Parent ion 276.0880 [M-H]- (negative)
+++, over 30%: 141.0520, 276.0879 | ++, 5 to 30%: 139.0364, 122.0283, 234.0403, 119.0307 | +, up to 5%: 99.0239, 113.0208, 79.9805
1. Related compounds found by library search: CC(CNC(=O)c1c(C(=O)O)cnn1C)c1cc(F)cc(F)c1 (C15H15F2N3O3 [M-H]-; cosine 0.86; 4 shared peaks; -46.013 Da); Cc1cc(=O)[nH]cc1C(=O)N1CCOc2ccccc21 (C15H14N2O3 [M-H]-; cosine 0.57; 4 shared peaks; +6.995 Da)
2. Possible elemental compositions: C12H17F2NO2S (+1.7 ppm), C8H16N5O4P (+4.6 ppm), C8H17F2NO7 (-7.3 ppm); 22 CHNOPSFCl formulas within 10 ppm
3. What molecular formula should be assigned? C12H17F2NO2S
4. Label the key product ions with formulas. 141.0520 C8H7F2-, 139.0364 C8H5F2-, 122.0283 C3H8NO2S-
5. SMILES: CCCS(=O)(=O)NCC(C)c1ccc(F)c(F)c1
6. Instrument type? Bruker timsTOF Pro 2
7. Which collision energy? 20/40/60 eV combined
8. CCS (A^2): 161.8
